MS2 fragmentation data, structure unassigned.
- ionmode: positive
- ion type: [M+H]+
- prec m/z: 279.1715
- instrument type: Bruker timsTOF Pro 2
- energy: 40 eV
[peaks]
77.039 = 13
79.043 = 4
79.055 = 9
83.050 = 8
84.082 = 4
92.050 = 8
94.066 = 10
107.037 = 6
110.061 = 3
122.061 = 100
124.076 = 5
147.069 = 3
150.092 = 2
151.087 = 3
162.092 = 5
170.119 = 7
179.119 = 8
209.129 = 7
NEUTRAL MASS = 278.1630
PRECURSOR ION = C15H23N2O3+
FRAGMENTS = 179.119 C10H15N2O+, 170.119 C9H16NO2+, 122.061 C7H8NO+, 94.066 C6H8N+, 92.050 C6H6N+, 83.050 C5H7O+, 79.055 C6H7+, 77.039 C6H5+
FORMULA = C15H22N2O3
RDBE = 6
GROUPS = methoxy, tertiary amine, pyridine, morpholine
NAME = 9-[(6-methoxypyridin-2-yl)methyl]-7-methyl-2,6-dioxa-9-azaspiro[4.5]decane
SMILES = COc1cccc(CN2CC(C)OC3(CCOC3)C2)n1
